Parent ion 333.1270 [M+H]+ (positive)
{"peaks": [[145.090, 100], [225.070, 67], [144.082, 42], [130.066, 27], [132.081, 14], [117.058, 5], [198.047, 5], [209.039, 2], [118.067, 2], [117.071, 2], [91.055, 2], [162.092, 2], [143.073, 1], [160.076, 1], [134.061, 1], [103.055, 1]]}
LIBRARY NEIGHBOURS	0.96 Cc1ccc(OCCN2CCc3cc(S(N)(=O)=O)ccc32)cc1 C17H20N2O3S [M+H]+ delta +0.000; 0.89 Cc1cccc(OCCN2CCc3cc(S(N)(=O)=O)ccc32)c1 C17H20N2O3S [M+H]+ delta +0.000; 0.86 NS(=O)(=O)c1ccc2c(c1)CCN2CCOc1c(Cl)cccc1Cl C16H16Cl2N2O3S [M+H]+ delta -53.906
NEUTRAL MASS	332.1195
FORMULA	C17H20N2O3S
FRAGMENTS	225.070 C10H13N2O2S+, 145.090 C10H11N+, 144.082 C10H10N+
SMILES	Cc1ccccc1OCCN1CCc2cc(S(N)(=O)=O)ccc21
INSTRUMENT	Bruker timsTOF Pro 2
COLLISION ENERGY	40 eV
CCS	184.1
